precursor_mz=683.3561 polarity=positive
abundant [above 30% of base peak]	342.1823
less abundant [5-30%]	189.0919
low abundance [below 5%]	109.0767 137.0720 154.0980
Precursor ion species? [2M+H]+
Deduce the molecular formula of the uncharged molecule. C19H23N3O3
SMILES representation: COc1ccc2oc(C(C)NC(=O)Cc3c(C)n[nH]c3C)c(C)c2c1
Identify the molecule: 2-(3,5-dimethyl-1H-pyrazol-4-yl)-N-[1-(5-methoxy-3-methyl-1-benzofuran-2-yl)ethyl]acetamide
Instrument: Bruker timsTOF Pro 2
Energy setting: 20/40/60 eV combined
CCS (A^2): 251.7
